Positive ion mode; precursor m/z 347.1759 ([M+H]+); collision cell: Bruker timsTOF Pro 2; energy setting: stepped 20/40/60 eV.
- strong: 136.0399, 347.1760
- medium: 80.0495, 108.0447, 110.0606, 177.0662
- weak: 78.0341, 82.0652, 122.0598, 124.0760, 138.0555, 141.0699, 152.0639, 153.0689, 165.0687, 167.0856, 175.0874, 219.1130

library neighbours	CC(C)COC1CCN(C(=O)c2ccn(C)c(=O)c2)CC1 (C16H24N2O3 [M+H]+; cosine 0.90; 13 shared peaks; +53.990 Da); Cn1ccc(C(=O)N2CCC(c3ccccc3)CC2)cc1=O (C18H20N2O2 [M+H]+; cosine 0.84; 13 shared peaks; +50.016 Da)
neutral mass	346.1681
candidate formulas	C15H22N8S (-0.5 ppm), C22H22N2O2 (+1.4 ppm), C14H23F5N2O2 (+1.9 ppm), C21H27ClO2 (-3.9 ppm), C13H28ClFN2O5 (+4.5 ppm); 55 CHNOPSFCl formulas within 10 ppm
formula	C22H22N2O2
fragments	177.0662 C9H9N2O2+; 165.0687 C13H9+; 138.0555 C7H8NO2+; 136.0399 C7H6NO2+; 110.0606 C6H8NO+; 108.0447 C6H6NO+; 80.0495 C5H6N+; 78.0341 C5H4N+
smiles	Cn1ccc(C(=O)N2CCC(c3cccc4ccccc34)CC2)cc1=O
